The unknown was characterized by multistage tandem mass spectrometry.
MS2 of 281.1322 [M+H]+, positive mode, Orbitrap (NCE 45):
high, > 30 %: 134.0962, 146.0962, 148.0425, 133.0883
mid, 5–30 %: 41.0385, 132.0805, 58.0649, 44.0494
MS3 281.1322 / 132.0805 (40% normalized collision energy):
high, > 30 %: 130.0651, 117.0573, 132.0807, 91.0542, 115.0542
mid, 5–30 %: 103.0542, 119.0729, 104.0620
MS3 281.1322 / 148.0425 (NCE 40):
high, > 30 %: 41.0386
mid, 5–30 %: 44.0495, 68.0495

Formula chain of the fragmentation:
C14H21N2O2S+, minus C5H11NO2S gives C9H10N+
C14H21N2O2S+, minus C9H11N gives C5H10NO2S+
Question: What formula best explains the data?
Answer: C14H20N2O2S
Question: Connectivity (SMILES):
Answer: CN1CCN(S(=O)(=O)C2CC2)C(c2ccccc2)C1
